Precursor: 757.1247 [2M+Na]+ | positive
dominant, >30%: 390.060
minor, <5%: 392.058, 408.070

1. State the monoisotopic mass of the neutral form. 367.0690
2. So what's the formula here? C17H15F2NO4S
3. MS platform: Bruker timsTOF Pro 2
4. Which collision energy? 40 eV
5. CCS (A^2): 249.2
